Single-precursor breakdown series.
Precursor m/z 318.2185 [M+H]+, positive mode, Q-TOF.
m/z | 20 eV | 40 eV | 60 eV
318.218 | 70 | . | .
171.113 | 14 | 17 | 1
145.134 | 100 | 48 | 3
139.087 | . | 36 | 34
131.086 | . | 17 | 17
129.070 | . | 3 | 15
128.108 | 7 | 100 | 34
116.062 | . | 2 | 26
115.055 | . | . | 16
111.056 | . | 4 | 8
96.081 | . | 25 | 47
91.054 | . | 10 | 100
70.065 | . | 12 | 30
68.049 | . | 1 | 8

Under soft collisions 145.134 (C7H17N2O+) leads; under hard collisions 91.054 (C7H7+) leads.
{"fragments": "171.113 C8H15N2O2+, 145.134 C7H17N2O+, 139.087 C7H11N2O+, 131.086 C10H11+, 129.070 C10H9+, 128.108 C7H14NO+, 116.062 C9H8+, 115.055 C9H7+", "formula": "C18H27N3O2", "smiles": "COCCN1CCC(NC(=O)NC2CC(c3ccccc3)C2)C1"}
